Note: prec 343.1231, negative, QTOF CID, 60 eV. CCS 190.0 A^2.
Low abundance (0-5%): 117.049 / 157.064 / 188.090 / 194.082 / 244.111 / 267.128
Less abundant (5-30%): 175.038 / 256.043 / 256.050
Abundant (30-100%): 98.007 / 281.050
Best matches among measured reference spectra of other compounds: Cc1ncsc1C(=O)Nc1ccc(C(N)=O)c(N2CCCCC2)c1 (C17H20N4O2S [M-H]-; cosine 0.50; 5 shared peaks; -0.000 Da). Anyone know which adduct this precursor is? [M-H]-. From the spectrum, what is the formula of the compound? C17H20N4O2S. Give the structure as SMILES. Cc1ncc(C(=O)Nc2ccc(C(N)=O)c(N3CCCCC3)c2)s1. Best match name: N-[4-carbamoyl-3-(piperidin-1-yl)phenyl]-2-methyl-1,3-thiazole-5-carboxamide.
